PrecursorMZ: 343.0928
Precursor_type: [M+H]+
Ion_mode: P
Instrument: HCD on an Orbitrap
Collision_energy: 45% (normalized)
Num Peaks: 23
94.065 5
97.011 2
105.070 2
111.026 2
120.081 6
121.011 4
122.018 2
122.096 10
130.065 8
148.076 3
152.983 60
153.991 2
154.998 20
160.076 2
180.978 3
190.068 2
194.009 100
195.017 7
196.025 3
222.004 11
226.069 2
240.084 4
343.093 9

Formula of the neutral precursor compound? C18H18N2OS2. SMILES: CCc1ccccc1NC(=O)Cc1sc(C)nc1-c1cccs1.
